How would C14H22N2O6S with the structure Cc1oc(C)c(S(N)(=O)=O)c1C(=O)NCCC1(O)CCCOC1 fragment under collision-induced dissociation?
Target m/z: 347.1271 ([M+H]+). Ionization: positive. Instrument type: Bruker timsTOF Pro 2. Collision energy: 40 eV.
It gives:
M/Z:
82.065; 83.086; 93.070; 110.061; 110.097; 111.081; 128.108; 137.024; 138.032; 139.039; 184.007; 202.017; 204.013
rel. int.:
2; 5; 3; 11; 2; 19; 24; 6; 7; 16; 4; 100; 5
ann:
C5H8N+; C6H11+; C7H9+; C6H8NO+; C7H12N+; C7H11O+; C7H14NO+; -; C7H6O3+; C7H7O3+; C7H6NO3S+; C7H8NO4S+; -
